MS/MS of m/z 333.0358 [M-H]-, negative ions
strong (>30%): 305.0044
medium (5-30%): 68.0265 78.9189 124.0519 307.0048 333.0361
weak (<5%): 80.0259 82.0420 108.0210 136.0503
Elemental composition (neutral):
C14H15BrN4O
Any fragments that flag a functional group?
78.9189 = bromide
Assigned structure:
O=C(Cn1cncn1)NC1(c2cccc(Br)c2)CCC1
Instrument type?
Bruker timsTOF Pro 2
Collision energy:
stepped 20/40/60 eV
CCS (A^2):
170.0
